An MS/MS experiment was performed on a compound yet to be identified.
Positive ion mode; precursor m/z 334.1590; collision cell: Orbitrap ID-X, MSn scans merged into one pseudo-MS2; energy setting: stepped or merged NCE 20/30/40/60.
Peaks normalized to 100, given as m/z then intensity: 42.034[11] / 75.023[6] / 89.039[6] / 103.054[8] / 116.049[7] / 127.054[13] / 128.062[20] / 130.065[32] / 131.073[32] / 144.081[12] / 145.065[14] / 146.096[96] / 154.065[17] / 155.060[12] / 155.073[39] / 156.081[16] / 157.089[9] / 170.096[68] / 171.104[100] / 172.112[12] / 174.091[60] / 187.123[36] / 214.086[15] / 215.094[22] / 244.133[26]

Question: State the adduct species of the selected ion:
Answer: [M+H]+
Question: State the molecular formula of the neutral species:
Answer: C17H23N3O2S
Question: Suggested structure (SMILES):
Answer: CCOC(=O)C1=C(C)NC(SC)=NC1c1ccc(N(C)C)cc1
